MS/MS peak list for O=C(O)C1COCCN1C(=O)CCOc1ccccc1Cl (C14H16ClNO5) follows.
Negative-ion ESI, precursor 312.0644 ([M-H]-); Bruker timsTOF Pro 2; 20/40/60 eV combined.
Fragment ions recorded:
INTENSE (over 30%): 126.9950, 184.0609
MODERATE (5 to 30%): 71.0131
FAINT (up to 5%): 140.0723, 83.0507
